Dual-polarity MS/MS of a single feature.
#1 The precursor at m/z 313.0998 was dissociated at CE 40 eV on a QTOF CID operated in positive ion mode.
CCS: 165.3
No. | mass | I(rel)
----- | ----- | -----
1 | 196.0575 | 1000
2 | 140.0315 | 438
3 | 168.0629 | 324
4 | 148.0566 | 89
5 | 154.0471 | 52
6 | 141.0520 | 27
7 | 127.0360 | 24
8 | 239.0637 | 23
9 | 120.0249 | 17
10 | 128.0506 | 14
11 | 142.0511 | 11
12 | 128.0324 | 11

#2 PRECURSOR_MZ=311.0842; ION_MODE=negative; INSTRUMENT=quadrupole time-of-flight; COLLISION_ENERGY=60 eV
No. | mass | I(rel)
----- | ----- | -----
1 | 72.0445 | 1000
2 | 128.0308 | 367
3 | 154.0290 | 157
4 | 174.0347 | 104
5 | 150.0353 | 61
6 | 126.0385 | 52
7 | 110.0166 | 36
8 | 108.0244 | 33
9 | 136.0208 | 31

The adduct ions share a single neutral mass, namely 312.0925 from 313.0998 as [M+H]+; 312.0915 from 311.0842 as [M-H]-.
1. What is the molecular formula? C14H14F2N2O4
2. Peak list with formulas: from the [M-H]- precursor, 154.0290 C10H4NO-, 136.0208 C7H3FNO-, 128.0308 C6H4F2N-, 108.0244 C6H3FN-, 72.0445 C3H6NO-
3. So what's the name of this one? 2-{[1-(2,6-difluorophenyl)-5-oxopyrrolidin-3-yl]carbamoyl}-2-methylacetic acid
4. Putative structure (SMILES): CC(C(=O)O)C(=O)NC1CC(=O)N(c2c(F)cccc2F)C1
